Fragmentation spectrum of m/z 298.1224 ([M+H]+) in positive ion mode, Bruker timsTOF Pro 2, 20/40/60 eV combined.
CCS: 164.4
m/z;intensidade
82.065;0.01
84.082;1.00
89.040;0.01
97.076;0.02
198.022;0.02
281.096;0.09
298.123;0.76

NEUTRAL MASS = 297.1147
PRECURSOR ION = C13H20N3O3S+
FRAGMENTS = 281.096 C13H17N2O3S+; 84.082 C5H10N+
NEUTRAL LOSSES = H3N (ammonia) to 281.096
DIAGNOSTIC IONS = 84.082 = tetrahydropyridinium (piperidine type)
FORMULA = C13H19N3O3S
RDBE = 6
GROUPS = amide, secondary amine, sulfonamide, benzene ring, piperidine
SMILES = c1cc(C)c(C(N)=O)cc1S(=O)(=O)NC1CCCNC1
